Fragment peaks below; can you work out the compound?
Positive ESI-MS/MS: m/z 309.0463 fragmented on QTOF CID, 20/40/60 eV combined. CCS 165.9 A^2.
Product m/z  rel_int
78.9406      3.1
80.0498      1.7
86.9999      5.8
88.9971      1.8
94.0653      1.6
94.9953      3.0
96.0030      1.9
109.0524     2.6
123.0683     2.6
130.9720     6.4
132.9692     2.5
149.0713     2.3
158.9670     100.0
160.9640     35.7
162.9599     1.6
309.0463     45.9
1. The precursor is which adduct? [M+H]+
2. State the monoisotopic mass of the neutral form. 308.0386
3. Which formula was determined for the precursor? C14H14ClN2O2S+
4. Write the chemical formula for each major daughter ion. 158.9670 C6H4ClOS+; 130.9720 C5H4ClS+; 94.9953 C5H3S+
5. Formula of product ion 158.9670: C6H4ClOS+
6. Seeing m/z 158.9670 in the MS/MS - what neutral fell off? C8H10N2O
7. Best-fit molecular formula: C14H13ClN2O2S
8. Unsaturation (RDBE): 9
9. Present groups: amide; pyridine; thiophene; aryl chloride
10. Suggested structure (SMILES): Cc1cnc2c(c1)N(C(=O)c1scc(C)c1Cl)CCO2
11. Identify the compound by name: 1-(3-chloro-4-methylthiophene-2-carbonyl)-7-methyl-1H,2H,3H-pyrido[2,3-b][1,4]oxazine
